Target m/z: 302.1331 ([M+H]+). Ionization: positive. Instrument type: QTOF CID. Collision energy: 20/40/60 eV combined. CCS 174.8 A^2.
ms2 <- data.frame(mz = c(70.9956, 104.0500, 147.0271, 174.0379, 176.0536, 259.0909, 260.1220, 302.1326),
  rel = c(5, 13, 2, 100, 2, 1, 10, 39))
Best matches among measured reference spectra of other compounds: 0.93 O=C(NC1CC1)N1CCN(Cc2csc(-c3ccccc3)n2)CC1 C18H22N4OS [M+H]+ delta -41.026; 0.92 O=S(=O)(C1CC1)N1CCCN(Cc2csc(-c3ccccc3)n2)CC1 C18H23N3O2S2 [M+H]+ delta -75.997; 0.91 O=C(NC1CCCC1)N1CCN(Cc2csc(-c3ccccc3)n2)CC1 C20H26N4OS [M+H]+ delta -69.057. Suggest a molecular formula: C16H19N3OS. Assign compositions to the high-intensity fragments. 260.1220 C14H18N3S+; 174.0379 C10H8NS+. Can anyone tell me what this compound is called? 1-{4-[(2-phenyl-1,3-thiazol-4-yl)methyl]piperazin-1-yl}ethan-1-one. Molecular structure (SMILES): CC(=O)N1CCN(Cc2csc(-c3ccccc3)n2)CC1.
